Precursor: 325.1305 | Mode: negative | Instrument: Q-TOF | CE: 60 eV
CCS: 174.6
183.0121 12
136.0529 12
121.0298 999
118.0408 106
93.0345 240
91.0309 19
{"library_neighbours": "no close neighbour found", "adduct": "[M-H]-", "candidate_formulas": "C13H23FO8 (+0.2 ppm), C17H18N4O3 (-0.3 ppm), C10H24ClN6O2P (-2.8 ppm), C9H19FN6O6 (+8.5 ppm), C13H22N6S2 (+9.3 ppm); 45 CHNOPSFCl formulas within 10 ppm", "formula": "C17H18N4O3", "fragments": "121.0298 C7H5O2-, 118.0408 C6H4N3-, 93.0345 C6H5O-", "smiles": "COc1ccc(CC(=O)NCc2nnc3ccccn23)cc1OC"}
